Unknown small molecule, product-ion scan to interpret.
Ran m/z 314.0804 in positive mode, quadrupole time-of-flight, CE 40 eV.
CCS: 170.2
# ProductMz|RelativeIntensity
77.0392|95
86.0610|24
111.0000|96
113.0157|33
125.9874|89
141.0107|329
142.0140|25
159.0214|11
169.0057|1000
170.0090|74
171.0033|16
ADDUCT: [M+H]+
FORMULA: C14H16ClNO5
NAME: 2-[4-(4-chloro-3-methoxybenzoyl)morpholin-3-yl]acetic acid
SMILES: COc1cc(C(=O)N2CCOCC2CC(=O)O)ccc1Cl
